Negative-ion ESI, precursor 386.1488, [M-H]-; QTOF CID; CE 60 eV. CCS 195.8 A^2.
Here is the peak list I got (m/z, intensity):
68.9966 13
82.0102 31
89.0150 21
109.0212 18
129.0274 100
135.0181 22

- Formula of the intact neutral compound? C21H20F3N3O
- Compound: N-(3,3-diphenylpropyl)-2-[3-(trifluoromethyl)-1H-pyrazol-1-yl]acetamide
- Inferred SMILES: O=C(Cn1ccc(C(F)(F)F)n1)NCCC(c1ccccc1)c1ccccc1
